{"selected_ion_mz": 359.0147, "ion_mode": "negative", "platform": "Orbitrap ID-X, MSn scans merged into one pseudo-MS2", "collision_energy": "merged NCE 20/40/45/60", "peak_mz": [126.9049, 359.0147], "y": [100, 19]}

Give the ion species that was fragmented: [M-H]-. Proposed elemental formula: C14H17IO3. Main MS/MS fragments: 126.9049 I-. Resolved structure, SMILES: COC(=O)C(C)C(c1ccc(I)c(O)c1)C1CC1. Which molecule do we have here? methyl (2S,3R)-3-cyclopropyl-3-(3-hydroxy-4-iodophenyl)-2-methylpropanoate.
